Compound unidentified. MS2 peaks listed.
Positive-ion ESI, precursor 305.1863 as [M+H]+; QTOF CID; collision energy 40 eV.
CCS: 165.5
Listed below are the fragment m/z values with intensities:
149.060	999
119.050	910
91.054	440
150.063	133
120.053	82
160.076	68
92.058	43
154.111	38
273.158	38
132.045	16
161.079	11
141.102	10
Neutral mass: 304.1787
Identify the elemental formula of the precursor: C17H25N2O3+
Product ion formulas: 149.060 C9H9O2+, 119.050 C8H7O+, 91.054 C7H7+
Fragment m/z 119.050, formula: C8H7O+
The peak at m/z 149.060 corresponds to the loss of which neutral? C8H16N2O
Is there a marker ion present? 91.054 = benzyl/tropylium
What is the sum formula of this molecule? C17H24N2O3
Number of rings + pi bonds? 7
What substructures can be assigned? amide, methoxy, tertiary amine, benzene ring, piperazine
Annotated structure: COCc1ccccc1C(=O)N1CCN(C2CCOC2)CC1
